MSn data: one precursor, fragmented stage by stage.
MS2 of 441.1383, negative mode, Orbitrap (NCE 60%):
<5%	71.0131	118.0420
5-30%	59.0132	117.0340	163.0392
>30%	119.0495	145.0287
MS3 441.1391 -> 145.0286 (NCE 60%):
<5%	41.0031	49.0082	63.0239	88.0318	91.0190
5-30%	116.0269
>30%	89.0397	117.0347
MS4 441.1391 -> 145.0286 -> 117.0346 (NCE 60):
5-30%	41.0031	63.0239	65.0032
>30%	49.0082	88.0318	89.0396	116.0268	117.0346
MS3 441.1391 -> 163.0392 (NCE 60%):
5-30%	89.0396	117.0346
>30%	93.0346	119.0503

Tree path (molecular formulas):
C20H25O11- -(C11H20O9)-> C9H5O2- -(CO)-> C8H5O-
C20H25O11- -(C11H18O8)-> C9H7O3-
1. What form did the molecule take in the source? [M-H]-
2. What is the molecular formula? C20H26O11
3. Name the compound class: Lipids and lipid-like molecules > Glycerolipids
4. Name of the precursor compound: Regaloside B
5. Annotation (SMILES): CC(=O)OCC(COC(=O)C=Cc1ccc(O)cc1)OC1OC(CO)C(O)C(O)C1O
